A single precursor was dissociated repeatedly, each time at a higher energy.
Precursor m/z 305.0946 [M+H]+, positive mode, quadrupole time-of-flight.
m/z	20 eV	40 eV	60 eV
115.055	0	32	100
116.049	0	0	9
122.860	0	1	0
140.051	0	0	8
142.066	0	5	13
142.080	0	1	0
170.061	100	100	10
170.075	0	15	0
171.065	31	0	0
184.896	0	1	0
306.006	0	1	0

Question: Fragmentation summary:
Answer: 170.061 C11H8NO+; 142.066 C10H8N+
Question: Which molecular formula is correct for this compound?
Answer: C15H16N2O3S
Question: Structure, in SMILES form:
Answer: O=C(NC1CCS(=O)(=O)C1)c1c[nH]cc1-c1ccccc1
